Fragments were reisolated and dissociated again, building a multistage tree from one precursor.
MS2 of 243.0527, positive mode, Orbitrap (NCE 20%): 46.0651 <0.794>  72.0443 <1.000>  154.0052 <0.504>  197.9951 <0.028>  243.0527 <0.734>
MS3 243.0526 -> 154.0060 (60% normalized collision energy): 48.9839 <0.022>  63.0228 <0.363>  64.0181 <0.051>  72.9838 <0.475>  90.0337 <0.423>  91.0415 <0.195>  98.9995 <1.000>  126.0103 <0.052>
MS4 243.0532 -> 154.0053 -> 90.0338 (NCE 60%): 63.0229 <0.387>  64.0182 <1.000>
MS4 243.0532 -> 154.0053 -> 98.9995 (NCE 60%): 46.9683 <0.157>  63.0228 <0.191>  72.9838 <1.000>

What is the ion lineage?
C10H12ClN2O3+ -(C3H7NO2)-> C7H5ClNO+ -(CHClO)-> C6H4N+
C10H12ClN2O3+ -(C3H7NO2)-> C7H5ClNO+ -(C2HNO)-> C5H4Cl+
Adduct	[M+H]+
Formula	C10H11ClN2O3
Smiles	CN(C)C(=O)Nc1ccc(C(=O)O)c(Cl)c1
